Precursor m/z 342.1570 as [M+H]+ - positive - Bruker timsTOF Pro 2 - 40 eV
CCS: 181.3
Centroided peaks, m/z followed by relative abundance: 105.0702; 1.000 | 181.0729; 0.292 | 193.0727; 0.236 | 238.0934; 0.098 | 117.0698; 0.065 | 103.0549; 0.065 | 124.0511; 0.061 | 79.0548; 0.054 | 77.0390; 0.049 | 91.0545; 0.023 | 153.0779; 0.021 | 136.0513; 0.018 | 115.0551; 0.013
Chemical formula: C17H19N5O3. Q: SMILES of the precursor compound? CC(NC(=O)Cn1cnc2c1c(=O)n(C)c(=O)n2C)c1ccccc1.
